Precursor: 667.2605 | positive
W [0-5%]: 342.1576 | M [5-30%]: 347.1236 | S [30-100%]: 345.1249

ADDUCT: [2M+Na]+
FORMULA: C16H22N2O3S
INSTRUMENT: Bruker timsTOF Pro 2
COLLISION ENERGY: 40 eV
CCS: 250.5
